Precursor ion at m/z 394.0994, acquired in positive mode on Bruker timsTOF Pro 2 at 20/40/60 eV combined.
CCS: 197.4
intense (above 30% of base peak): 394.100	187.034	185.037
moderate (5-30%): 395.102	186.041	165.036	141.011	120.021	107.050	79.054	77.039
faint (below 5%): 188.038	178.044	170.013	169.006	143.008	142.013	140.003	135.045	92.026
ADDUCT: [M+H]+
DIAGNOSTIC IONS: 107.050 = hydroxybenzyl, 77.039 = phenyl
FORMULA: C18H20ClN3O3S
SMILES: COc1cc(CNc2cc(-c3cccs3)nn2CCO)cc(Cl)c1OC
